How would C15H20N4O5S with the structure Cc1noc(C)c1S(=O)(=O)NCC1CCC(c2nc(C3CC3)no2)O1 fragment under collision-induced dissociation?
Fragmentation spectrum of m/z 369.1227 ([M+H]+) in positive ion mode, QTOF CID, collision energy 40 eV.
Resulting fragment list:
m/z: 160.0068 Int.: 1000
m/z: 117.9964 Int.: 382
m/z: 177.0336 Int.: 187
m/z: 82.0661 Int.: 113
m/z: 215.0495 Int.: 108
m/z: 98.0605 Int.: 107
m/z: 83.0501 Int.: 67
m/z: 203.0493 Int.: 65
CCS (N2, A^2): 179.9
